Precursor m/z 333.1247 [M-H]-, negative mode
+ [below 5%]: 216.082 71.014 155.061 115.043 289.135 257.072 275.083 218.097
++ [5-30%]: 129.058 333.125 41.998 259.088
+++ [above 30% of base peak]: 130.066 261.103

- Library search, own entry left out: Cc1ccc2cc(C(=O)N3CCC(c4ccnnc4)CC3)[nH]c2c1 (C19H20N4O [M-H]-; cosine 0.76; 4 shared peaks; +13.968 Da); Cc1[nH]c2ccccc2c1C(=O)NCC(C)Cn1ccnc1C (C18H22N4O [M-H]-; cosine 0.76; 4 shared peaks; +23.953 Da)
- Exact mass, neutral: 334.1317
- Give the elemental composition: C20H18N2O3
- Annotated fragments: 261.103 C17H13N2O-; 130.066 C9H8N-; 129.058 C9H7N-
- SMILES: Cc1[nH]c2ccccc2c1C1c2ccccc2C(=O)N1CCC(=O)O
- Instrument: Orbitrap ID-X, MSn scans merged into one pseudo-MS2
- Which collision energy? NCE 20/30/40/60 merged
